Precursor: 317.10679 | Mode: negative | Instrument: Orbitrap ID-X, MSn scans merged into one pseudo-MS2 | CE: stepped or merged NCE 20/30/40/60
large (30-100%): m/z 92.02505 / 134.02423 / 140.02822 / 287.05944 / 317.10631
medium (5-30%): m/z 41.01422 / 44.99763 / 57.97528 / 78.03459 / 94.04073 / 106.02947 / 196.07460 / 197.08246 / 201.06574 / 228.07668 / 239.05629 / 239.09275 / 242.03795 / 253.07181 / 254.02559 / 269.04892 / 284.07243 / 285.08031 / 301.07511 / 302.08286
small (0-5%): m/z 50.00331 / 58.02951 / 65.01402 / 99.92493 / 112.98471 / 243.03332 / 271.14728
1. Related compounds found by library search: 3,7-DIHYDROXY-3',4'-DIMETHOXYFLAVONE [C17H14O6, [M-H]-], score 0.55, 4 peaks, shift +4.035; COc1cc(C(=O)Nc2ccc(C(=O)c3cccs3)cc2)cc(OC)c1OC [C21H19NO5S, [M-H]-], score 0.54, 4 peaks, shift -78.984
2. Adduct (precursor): [M-H]-
3. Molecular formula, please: C15H18N4O2S
4. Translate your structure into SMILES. COc1ccc(NC(C)=O)cc1Nc1nc(SC)ncc1C
